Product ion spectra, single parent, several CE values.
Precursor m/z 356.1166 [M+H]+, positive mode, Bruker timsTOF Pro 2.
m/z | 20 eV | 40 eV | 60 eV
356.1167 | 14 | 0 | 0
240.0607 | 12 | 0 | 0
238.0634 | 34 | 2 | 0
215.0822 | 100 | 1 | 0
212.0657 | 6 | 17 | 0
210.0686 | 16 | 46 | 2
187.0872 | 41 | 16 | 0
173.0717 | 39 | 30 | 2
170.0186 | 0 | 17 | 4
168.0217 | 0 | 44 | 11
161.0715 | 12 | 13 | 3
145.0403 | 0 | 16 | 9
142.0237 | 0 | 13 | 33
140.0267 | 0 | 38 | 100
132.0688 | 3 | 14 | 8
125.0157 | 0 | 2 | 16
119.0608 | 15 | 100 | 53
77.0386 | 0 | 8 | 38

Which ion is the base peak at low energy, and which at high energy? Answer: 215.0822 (C12H11N2O2+) and 140.0267 (C7H7ClN+), respectively.
{"fragments": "215.0822 C12H11N2O2+, 210.0686 C11H13ClNO+, 187.0872 C11H11N2O+, 173.0717 C10H9N2O+, 168.0217 C8H7ClNO+, 161.0715 C9H9N2O+, 145.0403 C8H5N2O+, 140.0267 C7H7ClN+", "formula": "C19H18ClN3O2", "smiles": "Cc1cc(Cl)ccc1NC(=O)CCCc1nc(-c2ccccc2)no1"}
